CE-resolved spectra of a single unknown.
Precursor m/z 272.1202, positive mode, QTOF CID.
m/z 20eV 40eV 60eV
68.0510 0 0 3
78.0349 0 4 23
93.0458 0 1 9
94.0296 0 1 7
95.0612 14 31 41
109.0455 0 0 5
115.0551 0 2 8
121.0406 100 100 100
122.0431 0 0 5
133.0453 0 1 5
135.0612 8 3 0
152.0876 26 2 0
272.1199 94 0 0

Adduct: [M+H]+
Fragments: 152.0876 C9H11FN+, 121.0406 C6H5N2O+
Formula: C15H14FN3O
Smiles: O=C(Nc1cccnc1)NC1(c2ccccc2F)CC1
